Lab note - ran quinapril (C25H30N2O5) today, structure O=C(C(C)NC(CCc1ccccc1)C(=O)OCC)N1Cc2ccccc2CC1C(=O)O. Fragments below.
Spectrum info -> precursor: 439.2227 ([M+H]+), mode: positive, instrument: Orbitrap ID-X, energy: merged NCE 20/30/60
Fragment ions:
peak_mz: 234.149; 117.069; 91.054; 130.086; 56.049; 102.055; 160.112; 134.096; 439.222; 44.049; 45.033; 132.080; 162.127; 73.064
Height: 100; 52; 30; 17; 15; 12; 11; 7; 5; 5; 4; 3; 3; 3
annotation: C14H20NO2+; C9H9+; C7H7+; C6H12NO2+; C3H6N+; C4H8NO2+; C11H14N+; C9H12N+; C25H31N2O5+; C2H6N+; C2H5O+; C9H10N+; C11H16N+; C4H9O+
